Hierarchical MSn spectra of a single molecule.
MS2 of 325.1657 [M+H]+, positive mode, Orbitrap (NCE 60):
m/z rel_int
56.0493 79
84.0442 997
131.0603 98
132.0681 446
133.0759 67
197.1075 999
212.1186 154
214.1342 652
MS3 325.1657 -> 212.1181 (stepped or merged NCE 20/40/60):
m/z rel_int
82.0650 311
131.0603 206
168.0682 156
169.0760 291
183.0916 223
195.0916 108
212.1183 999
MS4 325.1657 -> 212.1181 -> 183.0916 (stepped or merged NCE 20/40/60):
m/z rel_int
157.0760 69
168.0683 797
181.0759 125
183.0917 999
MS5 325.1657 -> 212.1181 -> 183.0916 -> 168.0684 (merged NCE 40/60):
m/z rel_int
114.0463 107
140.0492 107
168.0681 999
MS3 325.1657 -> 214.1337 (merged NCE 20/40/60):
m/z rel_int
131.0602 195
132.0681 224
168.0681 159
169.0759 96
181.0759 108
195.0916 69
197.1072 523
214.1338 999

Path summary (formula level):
C18H21N4O2+ -(C5H7NO2)-> C13H14N3+ -(CH3N)-> C12H11N2+ -(CH3)-> C11H8N2+
C18H21N4O2+ -(C5H5NO2)-> C13H16N3+
{"formula": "C18H20N4O2", "smiles": "O=C1CCC(C(=O)N2CCC(c3ccc4cccnc4n3)CC2)N1", "name": "5-[4-(1,8-naphthyridin-2-yl)piperidine-1-carbonyl]pyrrolidin-2-one"}
